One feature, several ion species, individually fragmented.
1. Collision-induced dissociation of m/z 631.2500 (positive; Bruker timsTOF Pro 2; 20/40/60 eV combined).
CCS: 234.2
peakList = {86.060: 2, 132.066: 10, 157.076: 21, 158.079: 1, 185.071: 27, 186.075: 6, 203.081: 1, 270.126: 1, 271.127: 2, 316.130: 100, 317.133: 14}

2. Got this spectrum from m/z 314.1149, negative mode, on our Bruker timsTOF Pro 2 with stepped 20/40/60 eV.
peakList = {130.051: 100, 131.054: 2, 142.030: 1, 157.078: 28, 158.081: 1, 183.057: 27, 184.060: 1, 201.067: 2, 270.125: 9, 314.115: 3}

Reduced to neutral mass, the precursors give 315.1214 from 631.2500 as [2M+H]+, 315.1222 from 314.1149 as [M-H]-.
1. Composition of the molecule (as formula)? C16H17N3O4
2. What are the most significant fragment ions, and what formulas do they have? from the [2M+H]+ precursor, 316.130 C16H18N3O4+; 185.071 C11H9N2O+; 157.076 C10H9N2+; 132.066 C5H10NO3+
3. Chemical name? 4-{2-[4-(1H-pyrazol-1-yl)phenyl]acetyl}morpholine-3-carboxylic acid
4. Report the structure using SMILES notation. O=C(O)C1COCCN1C(=O)Cc1ccc(-n2cccn2)cc1
